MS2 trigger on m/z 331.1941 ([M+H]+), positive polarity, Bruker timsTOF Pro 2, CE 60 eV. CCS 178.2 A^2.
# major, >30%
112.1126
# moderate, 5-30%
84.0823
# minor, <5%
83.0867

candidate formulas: C17H28ClFN2O (-1.8 ppm), C12H25F3N4O3 (-3.2 ppm), C18H23FN4O (+3.7 ppm), C8H21F3N10O (+4.9 ppm), C11H20F2N10 (+8.4 ppm); 28 CHNOPSFCl formulas within 10 ppm
formula: C18H23FN4O
smiles: Cc1cc(NC(=O)CN2CCCCC2C)n(-c2ccc(F)cc2)n1
name: N-[1-(4-fluorophenyl)-3-methyl-1H-pyrazol-5-yl]-2-(2-methylpiperidin-1-yl)acetamide
